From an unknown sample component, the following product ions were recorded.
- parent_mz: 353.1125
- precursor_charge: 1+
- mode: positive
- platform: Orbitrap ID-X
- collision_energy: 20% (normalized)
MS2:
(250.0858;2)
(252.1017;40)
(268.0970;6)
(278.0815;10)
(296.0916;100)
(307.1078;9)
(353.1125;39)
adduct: [M+H]+
formula: C19H16N2O5
smiles: Cc1nc(C(=O)NCC(=O)O)c(O)c2ccc(Oc3ccccc3)cc12
name: Roxadustat
